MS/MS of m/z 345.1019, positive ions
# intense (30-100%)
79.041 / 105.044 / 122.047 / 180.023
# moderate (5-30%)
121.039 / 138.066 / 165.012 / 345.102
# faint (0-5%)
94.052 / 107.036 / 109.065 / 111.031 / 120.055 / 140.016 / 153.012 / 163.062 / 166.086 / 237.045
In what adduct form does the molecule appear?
[M+H]+
neutral_monoisotopic_mass:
344.0943
Give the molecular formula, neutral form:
C16H16N4O3S
Write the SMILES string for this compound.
Cc1cccc(OCC(=O)NC(=S)NNC(=O)c2ccncc2)c1
Name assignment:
N-[(2-isonicotinoylhydrazino)carbothioyl]-2-(3-methylphenoxy)acetamide
Instrument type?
Orbitrap ID-X
Collision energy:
stepped or merged NCE 20/30/60
